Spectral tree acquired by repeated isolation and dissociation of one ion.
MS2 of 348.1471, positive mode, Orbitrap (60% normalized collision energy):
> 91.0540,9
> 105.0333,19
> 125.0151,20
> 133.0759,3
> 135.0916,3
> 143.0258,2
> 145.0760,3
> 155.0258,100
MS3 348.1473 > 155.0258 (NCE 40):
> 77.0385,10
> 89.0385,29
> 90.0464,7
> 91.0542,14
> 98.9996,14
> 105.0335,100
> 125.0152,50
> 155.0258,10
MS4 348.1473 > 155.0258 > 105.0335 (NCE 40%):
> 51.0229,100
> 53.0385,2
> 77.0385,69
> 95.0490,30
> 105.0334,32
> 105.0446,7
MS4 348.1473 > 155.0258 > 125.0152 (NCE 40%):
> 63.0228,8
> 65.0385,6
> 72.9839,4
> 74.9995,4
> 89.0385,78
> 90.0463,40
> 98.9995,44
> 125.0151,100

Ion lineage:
C18H23ClN3O2+ -(C10H15N3O)-> C8H8ClO+ -(CH3Cl)-> C7H5O+
C18H23ClN3O2+ -(C10H15N3O)-> C8H8ClO+ -(CH2O)-> C7H6Cl+
Adduct: [M+H]+
Formula: C18H22ClN3O2
Smiles: COc1cccc(Cn2cnc3c2CCNC32CCOCC2)c1Cl
